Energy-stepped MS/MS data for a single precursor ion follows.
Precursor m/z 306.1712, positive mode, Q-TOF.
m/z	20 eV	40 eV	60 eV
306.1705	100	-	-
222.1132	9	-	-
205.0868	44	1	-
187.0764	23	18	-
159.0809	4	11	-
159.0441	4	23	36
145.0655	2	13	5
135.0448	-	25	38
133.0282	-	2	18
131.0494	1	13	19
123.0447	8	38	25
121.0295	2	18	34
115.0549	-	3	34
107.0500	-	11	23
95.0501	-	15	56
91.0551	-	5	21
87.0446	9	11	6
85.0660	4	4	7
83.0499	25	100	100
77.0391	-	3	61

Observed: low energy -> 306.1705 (C17H24NO4+) base peak; high energy -> 83.0499 (C5H7O+) base peak.
ADDUCT	[M+H]+
FORMULA	C17H23NO4
SMILES	O=C(NCC1CCCO1)c1ccccc1OCC1CCCO1
